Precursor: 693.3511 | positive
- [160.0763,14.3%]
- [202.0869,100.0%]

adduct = [2M+H]+
formula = C19H26N2O2S
precursor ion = C38H53N4O4S2+
fragments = 202.0869 C12H12NO2+; 160.0763 C10H10NO+
smiles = C1CCN(C(C)=O)c2ccc(C(=O)N(C)C3CCCC3SC)cc21
instrument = Bruker timsTOF Pro 2
collision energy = 60 eV
ccs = 260.8
